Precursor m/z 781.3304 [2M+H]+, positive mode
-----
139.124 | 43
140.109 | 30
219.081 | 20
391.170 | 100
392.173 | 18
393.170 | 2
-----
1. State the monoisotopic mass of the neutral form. 390.1613
2. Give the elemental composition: C20H26N2O4S
3. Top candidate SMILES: c1(OCC)ccc(S(=O)(=O)NCC(C)N2CCCCC2=O)c2ccccc12
4. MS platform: Bruker timsTOF Pro 2
5. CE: stepped 20/40/60 eV
6. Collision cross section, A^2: 276.1
